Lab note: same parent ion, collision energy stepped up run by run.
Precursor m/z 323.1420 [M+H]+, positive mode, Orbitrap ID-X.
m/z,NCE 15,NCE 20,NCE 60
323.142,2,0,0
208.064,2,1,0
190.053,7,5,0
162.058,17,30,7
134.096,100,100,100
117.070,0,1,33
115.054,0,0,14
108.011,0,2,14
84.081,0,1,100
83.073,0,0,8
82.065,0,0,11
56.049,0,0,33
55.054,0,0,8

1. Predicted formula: C16H22N2O3S
2. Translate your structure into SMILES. CS(=O)(=O)N1CCC(C(=O)NC2(c3ccccc3)CC2)CC1
